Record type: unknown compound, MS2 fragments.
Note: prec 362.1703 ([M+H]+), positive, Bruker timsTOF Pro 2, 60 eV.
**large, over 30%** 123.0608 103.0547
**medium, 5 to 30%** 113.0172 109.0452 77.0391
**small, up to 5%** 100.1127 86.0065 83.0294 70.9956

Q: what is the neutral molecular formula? C19H24FN3OS
Tentative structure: CC1CCN(Cc2csc(NC(=O)CCc3ccccc3F)n2)CC1
Molecule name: 3-(2-fluorophenyl)-N-{4-[(4-methylpiperidin-1-yl)methyl]-1,3-thiazol-2-yl}propanamide
